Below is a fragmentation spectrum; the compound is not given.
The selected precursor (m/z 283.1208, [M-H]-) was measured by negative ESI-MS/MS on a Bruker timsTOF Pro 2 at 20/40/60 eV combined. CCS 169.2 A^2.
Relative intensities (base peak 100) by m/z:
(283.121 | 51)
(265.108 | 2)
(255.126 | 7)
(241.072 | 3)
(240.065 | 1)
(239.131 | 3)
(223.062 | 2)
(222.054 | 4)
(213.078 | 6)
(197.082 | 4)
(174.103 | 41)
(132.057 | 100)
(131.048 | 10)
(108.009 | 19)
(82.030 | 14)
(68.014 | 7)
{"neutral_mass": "284.1273", "formula": "C15H16N4O2", "groups": "amide, benzene ring, imidazole", "smiles": "CC(C)n1c(NC(=O)Cc2ccon2)nc2ccccc21"}
